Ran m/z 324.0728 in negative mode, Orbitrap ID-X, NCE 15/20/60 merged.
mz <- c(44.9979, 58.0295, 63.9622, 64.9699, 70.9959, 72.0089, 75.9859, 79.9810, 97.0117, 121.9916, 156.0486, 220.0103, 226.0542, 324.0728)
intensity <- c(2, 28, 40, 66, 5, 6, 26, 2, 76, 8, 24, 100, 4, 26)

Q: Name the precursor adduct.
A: [M-H]-
Q: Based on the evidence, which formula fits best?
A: C15H19NO3S2
Q: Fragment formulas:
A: 220.0103 C7H10NO3S2-; 156.0486 C7H10NOS-; 121.9916 C2H4NO3S-; 97.0117 C5H5S-; 75.9859 CH2NOS-; 64.9699 HO2S-; 63.9622 O2S-; 58.0295 C2H4NO-
Q: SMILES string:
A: OC(CNS(=O)(=O)CCc1ccccc1)c1sccc1C
